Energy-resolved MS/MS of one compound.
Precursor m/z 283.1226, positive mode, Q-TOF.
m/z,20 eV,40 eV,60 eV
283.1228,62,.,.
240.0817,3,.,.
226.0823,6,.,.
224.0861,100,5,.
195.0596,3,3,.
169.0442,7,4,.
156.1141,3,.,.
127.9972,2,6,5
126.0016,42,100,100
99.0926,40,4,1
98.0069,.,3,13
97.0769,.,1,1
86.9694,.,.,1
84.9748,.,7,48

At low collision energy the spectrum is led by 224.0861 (C10H14N3OS+); at high energy, 126.0016 (C5H4NOS+) takes over.
Ion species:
[M+H]+
Can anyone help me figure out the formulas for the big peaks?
224.0861 C10H14N3OS+; 126.0016 C5H4NOS+; 99.0926 C5H11N2+; 98.0069 C4H4NS+
Deduce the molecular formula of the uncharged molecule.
C12H18N4O2S
Predicted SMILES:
CNC(=O)CN1CCN(C(=O)c2csnc2C)CC1
